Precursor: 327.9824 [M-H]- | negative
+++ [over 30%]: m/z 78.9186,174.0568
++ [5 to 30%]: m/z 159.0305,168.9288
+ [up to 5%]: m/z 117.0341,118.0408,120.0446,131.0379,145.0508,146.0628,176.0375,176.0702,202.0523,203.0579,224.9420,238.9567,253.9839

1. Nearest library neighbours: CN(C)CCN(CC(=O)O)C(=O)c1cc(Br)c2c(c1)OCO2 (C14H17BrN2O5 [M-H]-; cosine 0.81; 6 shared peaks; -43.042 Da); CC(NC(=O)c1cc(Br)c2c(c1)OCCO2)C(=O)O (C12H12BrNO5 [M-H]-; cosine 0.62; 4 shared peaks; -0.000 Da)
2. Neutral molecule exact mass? 328.9899
3. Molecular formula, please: C12H12BrNO5
4. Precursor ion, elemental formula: C12H11BrNO5-
5. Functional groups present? carboxylic acid; amide; benzene ring; aryl bromide
6. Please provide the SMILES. CC(C(=O)O)N(C)C(=O)c1cc(Br)c2c(c1)OCO2
7. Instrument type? Bruker timsTOF Pro 2
8. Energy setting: 40 eV
9. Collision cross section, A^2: 169.2
